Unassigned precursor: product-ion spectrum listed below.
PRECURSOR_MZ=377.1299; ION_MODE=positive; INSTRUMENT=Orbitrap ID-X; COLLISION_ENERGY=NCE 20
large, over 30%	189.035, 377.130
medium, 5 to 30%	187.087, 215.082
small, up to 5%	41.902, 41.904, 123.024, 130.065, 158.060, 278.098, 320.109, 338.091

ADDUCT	[M+H]+
FORMULA	C22H17FN2O3
GROUPS	amide; benzene ring; pyridine; furan; aryl fluoride
SMILES	CN(Cc1cc(=O)[nH]c2ccccc12)C(=O)c1ccc(-c2ccc(F)cc2)o1
